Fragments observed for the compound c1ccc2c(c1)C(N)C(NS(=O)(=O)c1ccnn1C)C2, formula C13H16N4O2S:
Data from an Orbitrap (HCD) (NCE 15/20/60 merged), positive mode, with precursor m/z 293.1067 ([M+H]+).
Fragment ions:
54.0336 12 "C3H4N+", 55.0176 7, 81.0444 3 "C4H5N2+", 83.0603 4 "C4H7N2+", 97.0394 16, 103.0539 89 "C8H7+", 130.0651 100 "C9H8N+", 131.0730 5 "C9H9N+", 145.0067 9 "C4H5N2O2S+", 212.1187 33, 276.0808 81 "C13H14N3O2S+"
